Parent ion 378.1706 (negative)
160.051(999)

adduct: [M+Cl]-
neutral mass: 343.2008
formula: C18H25N5O2
rdbe: 9
smiles: Cc1nc(-c2cccc(NC(=O)NCCC3CCN(C)CC3)c2)no1
instrument: Orbitrap ID-X
collision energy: NCE 60
